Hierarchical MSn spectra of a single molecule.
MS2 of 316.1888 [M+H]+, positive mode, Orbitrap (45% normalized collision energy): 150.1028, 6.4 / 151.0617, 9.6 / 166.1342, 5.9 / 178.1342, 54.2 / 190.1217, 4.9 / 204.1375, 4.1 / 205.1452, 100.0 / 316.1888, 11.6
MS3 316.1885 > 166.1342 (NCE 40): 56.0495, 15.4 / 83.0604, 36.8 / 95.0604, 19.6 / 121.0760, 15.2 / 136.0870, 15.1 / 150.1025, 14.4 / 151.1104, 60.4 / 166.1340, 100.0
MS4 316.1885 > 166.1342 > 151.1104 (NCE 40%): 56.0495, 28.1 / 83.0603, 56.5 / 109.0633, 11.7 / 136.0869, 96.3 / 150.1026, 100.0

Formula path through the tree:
C15H22N7O+ -(C6H6N4O)-> C9H16N3+ -(CH3)-> C8H13N3+
{"formula": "C15H21N7O", "smiles": "CC(C)(C)c1nccc(N(C)Cc2nnc3n2CCNC3=O)n1"}
